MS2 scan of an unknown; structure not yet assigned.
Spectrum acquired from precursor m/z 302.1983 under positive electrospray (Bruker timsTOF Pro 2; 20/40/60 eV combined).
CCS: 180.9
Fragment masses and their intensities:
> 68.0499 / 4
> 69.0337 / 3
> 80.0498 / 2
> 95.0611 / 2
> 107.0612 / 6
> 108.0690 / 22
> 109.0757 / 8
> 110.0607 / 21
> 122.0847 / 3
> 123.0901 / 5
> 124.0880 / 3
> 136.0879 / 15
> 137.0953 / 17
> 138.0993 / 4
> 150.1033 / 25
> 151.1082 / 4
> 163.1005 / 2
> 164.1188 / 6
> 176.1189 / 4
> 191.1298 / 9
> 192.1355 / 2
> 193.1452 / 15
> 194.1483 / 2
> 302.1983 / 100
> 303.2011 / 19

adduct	[M+H]+
formula	C16H23N5O
smiles	Cc1cc(N2CCN(Cc3c(C)noc3C)CC2)nc(C)n1
name	4-{4-[(3,5-dimethyl-1,2-oxazol-4-yl)methyl]piperazin-1-yl}-2,6-dimethylpyrimidine
